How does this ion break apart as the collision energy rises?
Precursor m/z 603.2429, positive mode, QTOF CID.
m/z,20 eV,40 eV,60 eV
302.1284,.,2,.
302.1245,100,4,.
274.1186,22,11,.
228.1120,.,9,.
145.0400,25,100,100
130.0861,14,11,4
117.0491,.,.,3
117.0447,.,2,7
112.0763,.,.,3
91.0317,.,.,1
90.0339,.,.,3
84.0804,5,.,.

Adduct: [2M+H]+
Formula: C14H15N5O3
Smiles: CC1(C(=O)O)CCN(C(=O)c2ccc(-n3cnnn3)cc2)C1
